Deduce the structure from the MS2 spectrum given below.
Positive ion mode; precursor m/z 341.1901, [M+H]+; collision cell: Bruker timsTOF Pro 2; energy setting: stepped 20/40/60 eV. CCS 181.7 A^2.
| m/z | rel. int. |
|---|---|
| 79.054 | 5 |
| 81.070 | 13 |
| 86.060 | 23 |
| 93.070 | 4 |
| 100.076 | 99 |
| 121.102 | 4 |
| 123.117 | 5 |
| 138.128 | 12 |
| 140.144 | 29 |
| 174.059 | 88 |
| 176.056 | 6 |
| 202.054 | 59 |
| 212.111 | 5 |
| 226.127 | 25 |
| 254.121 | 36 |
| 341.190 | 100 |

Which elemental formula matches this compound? C17H28N2O3S
Which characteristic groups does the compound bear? amide; thioether; piperidine; morpholine
Q: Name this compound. 1-(decahydroquinolin-1-yl)-2-{[2-(morpholin-4-yl)-2-oxoethyl]sulfanyl}ethan-1-one
Resolved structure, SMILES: O=C(CSCC(=O)N1CCCC2CCCCC21)N1CCOCC1
